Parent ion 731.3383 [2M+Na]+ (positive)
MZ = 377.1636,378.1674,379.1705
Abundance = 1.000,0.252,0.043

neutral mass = 354.1744
formula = C21H23FN2O2
instrument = Bruker timsTOF Pro 2
collision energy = 40 eV
ccs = 266.2
